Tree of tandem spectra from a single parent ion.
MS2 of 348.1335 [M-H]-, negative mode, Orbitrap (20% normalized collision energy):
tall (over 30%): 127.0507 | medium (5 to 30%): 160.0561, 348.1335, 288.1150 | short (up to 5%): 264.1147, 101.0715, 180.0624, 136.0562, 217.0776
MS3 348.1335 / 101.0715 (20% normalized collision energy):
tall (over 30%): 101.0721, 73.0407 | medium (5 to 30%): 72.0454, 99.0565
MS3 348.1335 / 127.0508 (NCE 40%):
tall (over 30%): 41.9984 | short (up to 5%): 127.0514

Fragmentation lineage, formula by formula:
C15H18F4N3O2-, minus C11H9F4NO gives C4H9N2O-
C15H18F4N3O2-, minus C10H11F4N gives C5H7N2O2-
FORMULA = C15H19F4N3O2
SMILES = FC(F)(F)CNC(C(=O)NCC(=O)NCC)c1ccc(F)cc1C
